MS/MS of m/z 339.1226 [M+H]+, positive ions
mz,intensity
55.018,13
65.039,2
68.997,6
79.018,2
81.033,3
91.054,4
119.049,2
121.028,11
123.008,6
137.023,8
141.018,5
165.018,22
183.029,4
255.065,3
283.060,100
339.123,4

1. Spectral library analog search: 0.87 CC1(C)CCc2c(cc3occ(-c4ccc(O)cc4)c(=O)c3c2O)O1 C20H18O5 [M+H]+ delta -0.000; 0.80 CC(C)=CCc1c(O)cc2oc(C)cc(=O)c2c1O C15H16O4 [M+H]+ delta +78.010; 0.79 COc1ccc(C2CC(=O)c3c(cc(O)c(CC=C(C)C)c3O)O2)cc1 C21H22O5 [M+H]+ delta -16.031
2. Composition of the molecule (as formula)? C20H18O5
3. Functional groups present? phenol, benzene ring, prenyl
4. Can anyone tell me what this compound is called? Wighteone
5. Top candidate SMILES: CC(C)=CCc1c(O)cc2occ(-c3ccc(O)cc3)c(=O)c2c1O
6. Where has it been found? Lupinus albus, Erythrina suberosa, Erythrina variegata and 24 more
7. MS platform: Orbitrap ID-X, MSn scans merged into one pseudo-MS2
8. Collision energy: NCE 20/30/40/60 merged
